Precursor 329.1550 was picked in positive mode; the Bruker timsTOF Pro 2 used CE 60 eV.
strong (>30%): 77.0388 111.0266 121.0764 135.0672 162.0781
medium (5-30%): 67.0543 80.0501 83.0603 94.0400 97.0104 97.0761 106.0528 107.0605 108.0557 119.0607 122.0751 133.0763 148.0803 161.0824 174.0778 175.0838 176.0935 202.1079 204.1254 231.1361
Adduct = [M+H]+
Formula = C16H20N6S
Name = 1-{3-methyl-[1,2,4]triazolo[4,3-b]pyridazin-6-yl}-4-[2-(thiophen-2-yl)ethyl]piperazine
Smiles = Cc1nnc2ccc(N3CCN(CCc4cccs4)CC3)nn12
